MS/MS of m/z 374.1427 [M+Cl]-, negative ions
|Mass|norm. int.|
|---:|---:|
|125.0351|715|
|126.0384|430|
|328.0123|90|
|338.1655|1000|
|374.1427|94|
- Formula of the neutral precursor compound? C15H25N5O2S
- Fragment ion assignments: 338.1655 C15H24N5O2S-, 126.0384 C6H8NS-
- Characteristic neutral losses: ClH (hydrogen chloride) to 338.1655
- Functional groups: sulfonamide, piperidine, pyrrolidine
- Suggested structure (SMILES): Cc1nc(C2CN(S(=O)(=O)N3CCCCC3)CC2C2CC2)n[nH]1
- MS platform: Orbitrap ID-X
- Collision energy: NCE 15
